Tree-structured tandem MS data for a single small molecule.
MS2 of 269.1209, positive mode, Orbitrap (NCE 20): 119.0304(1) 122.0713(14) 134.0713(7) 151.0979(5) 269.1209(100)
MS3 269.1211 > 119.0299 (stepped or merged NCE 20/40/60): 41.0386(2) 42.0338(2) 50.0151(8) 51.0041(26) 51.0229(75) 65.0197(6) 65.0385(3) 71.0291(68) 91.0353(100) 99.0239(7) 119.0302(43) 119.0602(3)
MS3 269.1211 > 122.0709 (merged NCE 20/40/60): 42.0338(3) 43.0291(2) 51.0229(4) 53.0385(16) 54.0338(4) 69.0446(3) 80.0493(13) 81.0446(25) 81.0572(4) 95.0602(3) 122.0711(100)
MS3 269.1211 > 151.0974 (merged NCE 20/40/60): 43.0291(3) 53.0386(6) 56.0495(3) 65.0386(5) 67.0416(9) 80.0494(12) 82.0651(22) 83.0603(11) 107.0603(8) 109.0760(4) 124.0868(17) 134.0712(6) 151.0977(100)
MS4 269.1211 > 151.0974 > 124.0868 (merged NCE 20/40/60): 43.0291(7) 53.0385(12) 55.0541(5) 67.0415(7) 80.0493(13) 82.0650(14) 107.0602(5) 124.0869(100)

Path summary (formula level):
C12H15F2N4O+ -(C7H10N4)-> C5H5F2O+
C12H15F2N4O+ -(C6H7F2NO)-> C6H8N3+
C12H15F2N4O+ -(C5H4F2O)-> C7H11N4+ -(CHN)-> C6H10N3+
Q: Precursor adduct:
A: [M+H]+
Q: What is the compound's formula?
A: C12H14F2N4O
Q: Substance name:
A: 6-[(1S,2S)-2-(difluoromethyl)cyclopropanecarbonyl]-5H,6H,7H,8H-pyrido[4,3-d]pyrimidin-2-amine
Q: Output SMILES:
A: Nc1ncc2c(n1)CCN(C(=O)C1CC1C(F)F)C2
